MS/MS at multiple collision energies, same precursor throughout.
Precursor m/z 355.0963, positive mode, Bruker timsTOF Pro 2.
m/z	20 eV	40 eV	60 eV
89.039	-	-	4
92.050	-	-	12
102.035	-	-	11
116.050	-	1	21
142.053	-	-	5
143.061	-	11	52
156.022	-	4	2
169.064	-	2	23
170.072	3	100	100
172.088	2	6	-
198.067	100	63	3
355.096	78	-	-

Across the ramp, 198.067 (C11H8N3O+) is the base peak at the low end and 170.072 (C10H8N3+) at the high end.
Adduct	[M+H]+
Fragments	198.067 C11H8N3O+, 170.072 C10H8N3+, 116.050 C8H6N+, 102.035 C7H4N+, 92.050 C6H6N+
Formula	C18H15ClN4O2
Smiles	COc1cc(NC(=O)c2cccc(Nc3cnccn3)c2)ccc1Cl
Name	N-(4-chloro-3-methoxyphenyl)-3-[(pyrazin-2-yl)amino]benzamide
